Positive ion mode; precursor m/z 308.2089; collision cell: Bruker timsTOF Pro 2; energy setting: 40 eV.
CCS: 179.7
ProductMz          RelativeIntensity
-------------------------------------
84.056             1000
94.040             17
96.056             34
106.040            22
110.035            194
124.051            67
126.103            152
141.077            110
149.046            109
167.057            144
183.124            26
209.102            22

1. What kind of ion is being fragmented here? [M+H]+
2. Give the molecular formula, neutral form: C15H25N5O2
3. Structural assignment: CC(C)n1nccc1NC(=O)CNC(=O)NC1CCCCC1
